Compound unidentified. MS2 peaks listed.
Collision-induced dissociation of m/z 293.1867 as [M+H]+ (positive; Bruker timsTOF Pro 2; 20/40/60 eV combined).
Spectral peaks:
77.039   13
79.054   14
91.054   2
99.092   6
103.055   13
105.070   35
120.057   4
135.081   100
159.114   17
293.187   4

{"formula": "C16H24N2O3", "groups": "carboxylic acid, methoxy, tertiary amine, benzene ring, piperazine", "smiles": "COc1ccccc1C(C)N1CCN(CCC(=O)O)CC1"}
